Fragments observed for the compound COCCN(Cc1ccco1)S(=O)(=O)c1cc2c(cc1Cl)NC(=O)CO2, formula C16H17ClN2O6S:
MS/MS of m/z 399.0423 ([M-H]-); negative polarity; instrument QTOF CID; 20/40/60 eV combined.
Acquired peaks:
strong [above 30% of base peak]	180.9941	399.0430 [C16H16ClN2O6S-]
medium [5-30%]	196.9891
weak [below 5%]	145.0174	152.9989	244.9560 [C11H2ClN2OS-]	272.9751 [C9H6ClN2O4S-]	371.0470 [C15H16ClN2O5S-]
CCS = 186.7
